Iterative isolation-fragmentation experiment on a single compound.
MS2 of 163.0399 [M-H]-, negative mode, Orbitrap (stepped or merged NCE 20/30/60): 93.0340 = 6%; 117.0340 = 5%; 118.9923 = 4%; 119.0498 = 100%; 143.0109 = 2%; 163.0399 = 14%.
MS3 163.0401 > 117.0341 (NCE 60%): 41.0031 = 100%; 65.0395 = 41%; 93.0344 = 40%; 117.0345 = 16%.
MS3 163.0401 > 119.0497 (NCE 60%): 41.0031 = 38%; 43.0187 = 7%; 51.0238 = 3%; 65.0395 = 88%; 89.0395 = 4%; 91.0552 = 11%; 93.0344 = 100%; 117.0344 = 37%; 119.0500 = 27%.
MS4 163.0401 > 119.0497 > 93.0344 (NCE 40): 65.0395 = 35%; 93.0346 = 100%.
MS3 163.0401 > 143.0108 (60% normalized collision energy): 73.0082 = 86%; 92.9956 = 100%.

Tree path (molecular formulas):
C9H7O3- -(CH2O2)-> C8H5O-
C9H7O3- -(CO2)-> C8H7O- -(C2H2)-> C6H5O-
What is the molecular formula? C9H8O3. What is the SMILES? O=C(O)C1Cc2ccccc2O1.
